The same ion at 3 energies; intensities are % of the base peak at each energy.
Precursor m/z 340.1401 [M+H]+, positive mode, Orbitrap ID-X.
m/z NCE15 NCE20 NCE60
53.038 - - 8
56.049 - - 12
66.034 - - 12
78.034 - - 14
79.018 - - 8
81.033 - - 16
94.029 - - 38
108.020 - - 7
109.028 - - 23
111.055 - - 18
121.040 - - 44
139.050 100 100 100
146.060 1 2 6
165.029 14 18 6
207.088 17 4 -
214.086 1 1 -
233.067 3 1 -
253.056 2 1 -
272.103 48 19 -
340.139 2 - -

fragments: 272.103 C14H14N3O3+; 207.088 C9H11N4O2+; 165.029 C7H5N2O3+; 139.050 C6H7N2O2+; 121.040 C6H5N2O+; 111.055 C5H7N2O+; 109.028 C6H5O2+; 94.029 C5H4NO+
formula: C17H17N5O3
smiles: Cc1ccc(NC(=O)NNC(=O)c2ccc(Cn3cccn3)o2)cc1
